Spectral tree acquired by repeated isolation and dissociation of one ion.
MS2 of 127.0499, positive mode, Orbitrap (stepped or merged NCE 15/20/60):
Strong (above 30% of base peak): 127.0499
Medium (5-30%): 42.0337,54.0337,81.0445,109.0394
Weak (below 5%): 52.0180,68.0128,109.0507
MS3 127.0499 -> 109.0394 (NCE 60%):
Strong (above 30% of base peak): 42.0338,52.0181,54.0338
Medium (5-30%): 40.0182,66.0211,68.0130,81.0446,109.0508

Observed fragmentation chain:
C5H7N2O2+ -(H2O)-> C5H5N2O+
Question: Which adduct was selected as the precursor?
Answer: [M+H]+
Question: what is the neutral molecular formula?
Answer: C5H6N2O2
Question: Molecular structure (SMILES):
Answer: Cn1cnc(C(=O)O)c1
